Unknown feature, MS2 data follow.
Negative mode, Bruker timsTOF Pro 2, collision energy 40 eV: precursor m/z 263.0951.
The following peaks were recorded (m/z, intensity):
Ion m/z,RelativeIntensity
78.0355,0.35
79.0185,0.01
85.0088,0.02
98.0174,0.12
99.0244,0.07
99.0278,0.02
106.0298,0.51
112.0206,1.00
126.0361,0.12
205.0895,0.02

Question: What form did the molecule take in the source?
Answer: [M-H]-
Question: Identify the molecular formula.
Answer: C12H13FN4O2
Question: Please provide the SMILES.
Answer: Cc1cc(NC(=O)Cn2cc(F)ccc2=O)n(C)n1
Question: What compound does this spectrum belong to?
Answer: N-(1,3-dimethyl-1H-pyrazol-5-yl)-2-(5-fluoro-2-oxo-1,2-dihydropyridin-1-yl)acetamide
